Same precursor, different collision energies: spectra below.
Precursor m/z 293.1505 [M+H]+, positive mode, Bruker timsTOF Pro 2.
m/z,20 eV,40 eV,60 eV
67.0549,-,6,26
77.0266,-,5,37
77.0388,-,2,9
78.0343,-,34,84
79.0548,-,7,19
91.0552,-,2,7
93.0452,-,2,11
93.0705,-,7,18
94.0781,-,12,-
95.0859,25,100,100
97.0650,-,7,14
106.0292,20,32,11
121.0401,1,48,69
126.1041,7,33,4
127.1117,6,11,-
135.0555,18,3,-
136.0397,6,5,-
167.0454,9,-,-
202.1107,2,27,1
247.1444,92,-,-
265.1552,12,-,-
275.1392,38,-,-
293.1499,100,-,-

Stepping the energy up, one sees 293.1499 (C15H21N2O4+) lose its lead to 95.0859 (C7H11+).
Q: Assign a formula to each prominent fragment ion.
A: 275.1392 C15H19N2O3+, 265.1552 C14H21N2O3+, 247.1444 C14H19N2O2+, 202.1107 C12H14N2O+, 135.0555 C7H7N2O+, 127.1117 C8H15O+, 126.1041 C8H14O+, 121.0401 C6H5N2O+
Q: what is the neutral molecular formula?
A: C15H20N2O4
Q: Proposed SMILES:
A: COCC1(NC(=O)c2ccnc(C(=O)O)c2)CCCCC1
